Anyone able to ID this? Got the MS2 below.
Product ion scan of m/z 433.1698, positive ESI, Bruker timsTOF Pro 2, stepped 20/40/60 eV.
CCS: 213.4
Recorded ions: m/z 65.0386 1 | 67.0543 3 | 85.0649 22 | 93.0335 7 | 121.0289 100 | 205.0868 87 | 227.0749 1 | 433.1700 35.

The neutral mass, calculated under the [M+H]+ assumption, is 433.1698 - 1.0073 = 432.1625 Da.
Elemental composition C23H26ClFN2O3 (+2.1 ppm, RDBE 11), picked from 200 formulas within 10 ppm.
MS2 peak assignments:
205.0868 C12H13O3+, loss of C11H14ClFN2
121.0289 C7H5O2+, loss of C16H22ClFN2O
93.0335 C6H5O+, loss of C17H22ClFN2O2
85.0649 C5H9O+, loss of C18H18ClFN2O2
Output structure O=C(c1ccc(OCC2CCCO2)cc1)N1CCN(Cc2c(F)cccc2Cl)CC1, formula C23H26ClFN2O3.
